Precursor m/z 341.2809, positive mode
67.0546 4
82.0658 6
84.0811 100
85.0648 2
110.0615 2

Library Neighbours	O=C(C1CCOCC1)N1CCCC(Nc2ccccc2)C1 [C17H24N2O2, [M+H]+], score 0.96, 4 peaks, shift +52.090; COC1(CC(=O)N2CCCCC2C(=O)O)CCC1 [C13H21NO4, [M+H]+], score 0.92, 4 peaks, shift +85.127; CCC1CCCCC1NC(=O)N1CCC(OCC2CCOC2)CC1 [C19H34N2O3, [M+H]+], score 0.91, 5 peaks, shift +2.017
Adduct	[M+H]+
Formula	C19H36N2O3
Groups	urea, piperidine
Smiles	C1CCC(COC2CCN(C(=O)NCC(CC)(CC)CC)CC2)O1
Instrument	Bruker timsTOF Pro 2
Collision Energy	60 eV
Ccs	183.5
